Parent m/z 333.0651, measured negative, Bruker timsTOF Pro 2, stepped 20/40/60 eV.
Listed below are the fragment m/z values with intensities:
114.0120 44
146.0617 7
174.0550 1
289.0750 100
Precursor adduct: [M-H]-. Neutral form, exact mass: 334.0720. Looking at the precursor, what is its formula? C16H14ClN2O4-. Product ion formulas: 289.0750 C15H14ClN2O2-, 146.0617 C9H8NO-, 114.0120 C5H5ClN-. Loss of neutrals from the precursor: CO2 (carbon dioxide) to 289.0750. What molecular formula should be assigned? C16H15ClN2O4. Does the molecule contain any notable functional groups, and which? carboxylic acid; amide; benzene ring; aryl chloride. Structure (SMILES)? c1(Cl)cc(C(=O)NC(C(=O)O)c2ccc3c(c2)CCO3)n(C)c1.
